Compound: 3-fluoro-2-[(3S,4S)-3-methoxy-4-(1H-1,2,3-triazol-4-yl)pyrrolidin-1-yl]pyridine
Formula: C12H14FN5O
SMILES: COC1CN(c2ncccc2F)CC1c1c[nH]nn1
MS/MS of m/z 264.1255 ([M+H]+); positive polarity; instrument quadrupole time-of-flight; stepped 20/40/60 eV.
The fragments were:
80.050 = 25% = C5H6N+
96.025 = 43% = C5H3FN+
136.057 = 18% = C8H7FN+
137.052 = 38% = C7H6FN2+
163.067 = 81% = C9H8FN2+
175.067 = 21% = C10H8FN2+
232.100 = 43% = C11H11FN5+
264.126 = 100% = C12H15FN5O+
Ion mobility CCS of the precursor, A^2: 154.8
